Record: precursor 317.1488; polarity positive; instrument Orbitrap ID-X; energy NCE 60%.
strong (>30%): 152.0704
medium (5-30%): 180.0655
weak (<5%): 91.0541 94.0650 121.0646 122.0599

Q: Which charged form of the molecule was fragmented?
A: [M+H]+
Q: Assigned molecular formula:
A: C17H20N2O4
Q: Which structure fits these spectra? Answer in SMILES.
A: COc1ccccc1CNC(=O)Cn1cc(OC)c(=O)cc1C
